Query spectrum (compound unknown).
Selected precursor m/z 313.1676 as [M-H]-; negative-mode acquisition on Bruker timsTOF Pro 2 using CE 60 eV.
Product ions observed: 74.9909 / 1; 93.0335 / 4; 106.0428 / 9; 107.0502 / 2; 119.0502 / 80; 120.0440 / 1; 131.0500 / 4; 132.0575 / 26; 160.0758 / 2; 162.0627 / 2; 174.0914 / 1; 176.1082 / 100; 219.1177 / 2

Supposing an [M-H]- ion, M works out to 313.1676 + 1.0073 = 314.1749 Da.
formula_candidates=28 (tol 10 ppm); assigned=C17H22N4O2; error=+1.9 ppm; rdbe=9
With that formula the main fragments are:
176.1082 C11H14NO-, loss of C6H7N3O
131.0500 C9H7O-, loss of C8H14N4O
119.0502 C8H7O-, loss of C9H14N4O
106.0428 C5H4N3-, loss of C12H17NO2
93.0335 C6H5O-, loss of C11H16N4O
Parts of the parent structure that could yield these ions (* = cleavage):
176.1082 *N1CCC(c2ccc(O)cc2)CC1
93.0335 *c1ccc(O)cc1
Best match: Cc1n[nH]cc1CNC(=O)N1CCC(c2ccc(O)cc2)CC1 [C17H22N4O2]
